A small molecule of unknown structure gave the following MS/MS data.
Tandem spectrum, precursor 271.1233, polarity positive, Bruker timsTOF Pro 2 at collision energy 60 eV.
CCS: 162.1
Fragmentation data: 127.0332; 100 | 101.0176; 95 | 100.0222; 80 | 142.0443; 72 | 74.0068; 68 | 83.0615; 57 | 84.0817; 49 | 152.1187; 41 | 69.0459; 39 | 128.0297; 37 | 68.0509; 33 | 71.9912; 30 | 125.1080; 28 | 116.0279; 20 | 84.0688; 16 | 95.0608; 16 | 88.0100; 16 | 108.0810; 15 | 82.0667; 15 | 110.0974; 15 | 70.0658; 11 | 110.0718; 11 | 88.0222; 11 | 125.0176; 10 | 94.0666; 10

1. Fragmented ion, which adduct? [M+H]+
2. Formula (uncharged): C11H18N4O2S
3. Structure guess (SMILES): CCC(C(=O)O)N1CCN(c2nc(C)ns2)CC1
